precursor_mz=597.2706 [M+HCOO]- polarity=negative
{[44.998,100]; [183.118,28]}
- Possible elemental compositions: C32H40O8 (+0.1 ppm), C23H34F2N10O4 (-1.6 ppm), C22H39ClF2N8O4 (-4.9 ppm); 175 CHNOPSFCl formulas within 5 ppm
- Which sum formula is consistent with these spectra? C32H40O8
- What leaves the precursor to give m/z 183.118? C19H26O10
- NPClassifier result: Terpenoids; Sesquiterpenoids; Cycloeudesmane sesquiterpenoids
- Annotated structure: O=C1OC2C3C(C)=CCC3C(C)(O)CC(OC(C)=O)C2C12CC13C=CC2(C)C1C1OC(=O)C(=C)C1CCC3(C)O
- Name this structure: Handelin
- Characteristic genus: Chrysanthemum
- Instrument: Orbitrap ID-X
- Energy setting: 60% (normalized)
